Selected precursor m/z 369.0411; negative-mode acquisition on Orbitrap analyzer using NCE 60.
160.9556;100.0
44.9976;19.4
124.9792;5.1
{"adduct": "[M+HCOO]-", "formula": "C15H14Cl2N2O2", "rdbe": "9", "groups": "amide; benzene ring; pyridine; aryl chloride", "smiles": "CC(Oc1ccc(Cl)cc1Cl)C(=O)NCc1ccncc1"}
